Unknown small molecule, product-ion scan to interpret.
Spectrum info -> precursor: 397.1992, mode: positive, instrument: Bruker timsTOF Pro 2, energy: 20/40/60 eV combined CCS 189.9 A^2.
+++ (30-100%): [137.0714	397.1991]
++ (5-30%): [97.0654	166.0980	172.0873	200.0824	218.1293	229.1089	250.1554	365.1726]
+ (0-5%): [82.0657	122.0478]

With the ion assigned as [M+H]+, the free molecule has mass 397.1992 - 1.0073 = 396.1919.
84 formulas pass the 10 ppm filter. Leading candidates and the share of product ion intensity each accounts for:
C17H25FN6O4 -0.5 ppm, 100%
C18H29N4O4P -1.8 ppm, 100%
C20H24N6O3 +2.4 ppm, 100%
Coverage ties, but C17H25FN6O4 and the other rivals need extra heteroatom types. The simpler C20H24N6O3 is right (+2.4 ppm; RDBE 12).
With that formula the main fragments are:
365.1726 C19H21N6O2+, loss of methanol (CH4O)
250.1554 C13H20N3O2+, loss of C7H5N3O
229.1089 C12H13N4O+, loss of C8H12N2O2
218.1293 C12H16N3O+, loss of C8H9N3O2
200.0824 C11H10N3O+, loss of C9H15N3O2
172.0873 C10H10N3+, loss of C10H15N3O3
166.0980 C8H12N3O+, loss of C12H13N3O2
137.0714 C7H9N2O+, loss of C13H16N4O2
97.0654 C6H9O+, loss of C14H16N6O2
Structural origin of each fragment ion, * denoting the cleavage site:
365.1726 *C1(c2nc(-c3ccccn3)no2)CCN(C(=O)c2cc(C(C)C)[nH]n2)CC1
250.1554 *C1(OC)CCN(C(=O)c2cc(C(C)C)[nH]n2)CC1
229.1089 *N1CCC(*)(c2nc(-c3ccccn3)no2)CC1
218.1293 *C1(*)CCN(C(=O)c2cc(C(C)C)[nH]n2)CC1
We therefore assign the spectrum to COC1(c2nc(-c3ccccn3)no2)CCN(C(=O)c2cc(C(C)C)[nH]n2)CC1, a compound of formula C20H24N6O3.
